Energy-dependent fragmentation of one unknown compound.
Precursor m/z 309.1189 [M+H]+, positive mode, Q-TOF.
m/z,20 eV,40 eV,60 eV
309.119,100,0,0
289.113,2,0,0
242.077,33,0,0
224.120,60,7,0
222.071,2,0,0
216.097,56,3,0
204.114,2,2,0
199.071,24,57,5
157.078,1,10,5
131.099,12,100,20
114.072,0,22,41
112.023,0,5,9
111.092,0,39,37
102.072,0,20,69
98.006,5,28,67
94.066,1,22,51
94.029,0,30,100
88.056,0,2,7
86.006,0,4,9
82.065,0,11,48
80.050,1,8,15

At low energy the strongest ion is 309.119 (C14H18FN4OS+), but at high energy 94.029 (C5H4NO+) outgrows it.
- Determine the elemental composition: C14H17FN4OS
- Best-matching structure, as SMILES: c1csc(CN2CC(F)CC2CNC(=O)c2ccc[nH]2)n1
- Name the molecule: N-{[(2S,4S)-4-fluoro-1-[(1,3-thiazol-2-yl)methyl]pyrrolidin-2-yl]methyl}-1H-pyrrole-2-carboxamide
